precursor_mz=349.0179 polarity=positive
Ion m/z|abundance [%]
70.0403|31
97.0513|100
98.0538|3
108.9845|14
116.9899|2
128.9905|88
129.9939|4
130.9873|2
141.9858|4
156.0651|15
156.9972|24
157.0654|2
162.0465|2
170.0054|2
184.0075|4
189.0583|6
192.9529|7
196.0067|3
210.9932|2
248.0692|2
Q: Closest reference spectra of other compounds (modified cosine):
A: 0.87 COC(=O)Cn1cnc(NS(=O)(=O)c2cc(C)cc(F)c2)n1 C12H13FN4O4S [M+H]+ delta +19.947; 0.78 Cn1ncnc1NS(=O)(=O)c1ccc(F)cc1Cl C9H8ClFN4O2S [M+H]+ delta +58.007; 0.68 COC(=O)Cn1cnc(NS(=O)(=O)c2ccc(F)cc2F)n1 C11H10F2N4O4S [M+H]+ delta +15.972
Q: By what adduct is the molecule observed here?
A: [M+H]+
Q: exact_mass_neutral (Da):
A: 348.0095
Q: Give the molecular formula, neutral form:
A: C11H10ClFN4O4S
Q: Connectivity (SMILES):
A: COC(=O)Cn1cnc(NS(=O)(=O)c2ccc(F)c(Cl)c2)n1
Q: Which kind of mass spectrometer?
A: Bruker timsTOF Pro 2
Q: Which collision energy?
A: 60 eV
Q: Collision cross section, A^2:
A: 176.1
